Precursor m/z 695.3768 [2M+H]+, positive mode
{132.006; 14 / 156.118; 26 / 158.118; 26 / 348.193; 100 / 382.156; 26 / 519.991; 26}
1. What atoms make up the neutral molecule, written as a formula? C18H25N3O4
2. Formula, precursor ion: C36H51N6O8+
3. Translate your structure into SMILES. CN1C(=O)C(C)(C)COc2ccc(NC(=O)CN3CCOCC3)cc21
4. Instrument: Bruker timsTOF Pro 2
5. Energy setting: 20 eV
6. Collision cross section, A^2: 247.0
